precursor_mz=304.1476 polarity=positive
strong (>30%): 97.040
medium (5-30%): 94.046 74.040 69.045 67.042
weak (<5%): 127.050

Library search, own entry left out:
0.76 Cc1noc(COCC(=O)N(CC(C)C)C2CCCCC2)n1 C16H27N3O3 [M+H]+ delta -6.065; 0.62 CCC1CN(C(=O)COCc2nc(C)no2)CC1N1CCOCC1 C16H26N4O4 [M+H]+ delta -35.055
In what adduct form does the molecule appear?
[M+H]+
Provide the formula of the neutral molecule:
C13H19F2N3O3
Annotated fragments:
127.050 C5H7N2O2+; 97.040 C4H5N2O+; 94.046 C3H6F2N+; 74.040 C3H5FN+; 69.045 C3H5N2+
Inferred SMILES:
Cc1noc(COCC(=O)N(CC(F)F)CC2CCC2)n1
Identified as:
N-(cyclobutylmethyl)-N-(2,2-difluoroethyl)-2-[(3-methyl-1,2,4-oxadiazol-5-yl)methoxy]acetamide
Instrument:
Bruker timsTOF Pro 2
Energy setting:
60 eV
Collision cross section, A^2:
166.6
